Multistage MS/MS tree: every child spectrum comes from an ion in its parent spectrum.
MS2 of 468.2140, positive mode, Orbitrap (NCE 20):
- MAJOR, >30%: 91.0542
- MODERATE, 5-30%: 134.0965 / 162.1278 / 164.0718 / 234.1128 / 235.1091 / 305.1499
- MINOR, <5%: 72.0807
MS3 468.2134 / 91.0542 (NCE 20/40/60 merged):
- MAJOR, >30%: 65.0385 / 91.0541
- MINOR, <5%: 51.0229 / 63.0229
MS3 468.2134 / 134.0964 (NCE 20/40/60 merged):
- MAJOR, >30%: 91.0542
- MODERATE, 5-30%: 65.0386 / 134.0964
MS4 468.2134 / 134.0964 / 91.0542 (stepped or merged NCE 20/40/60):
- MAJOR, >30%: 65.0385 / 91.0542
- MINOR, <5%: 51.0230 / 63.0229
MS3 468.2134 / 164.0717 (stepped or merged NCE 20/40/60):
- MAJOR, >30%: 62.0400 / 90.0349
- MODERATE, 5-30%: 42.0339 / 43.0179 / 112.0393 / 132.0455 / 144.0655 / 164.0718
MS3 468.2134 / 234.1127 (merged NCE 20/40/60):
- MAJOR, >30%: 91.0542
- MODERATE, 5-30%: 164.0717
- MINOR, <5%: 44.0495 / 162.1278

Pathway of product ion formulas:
C22H31FN3O7+, minus C15H24FN3O7 gives C7H7+
C22H31FN3O7+, minus C16H20N2O4 gives C6H11FNO3+
C22H31FN3O7+, minus C9H15FN2O4 gives C13H16NO3+
1. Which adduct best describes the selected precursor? [M+H]+
2. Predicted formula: C22H30FN3O7
3. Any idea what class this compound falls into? Organic acids and derivatives > Peptidomimetics > Hybrid peptides
4. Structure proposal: COC(=O)CC(NC(=O)C(C)NC(=O)C(NC(=O)OCc1ccccc1)C(C)C)C(=O)CF
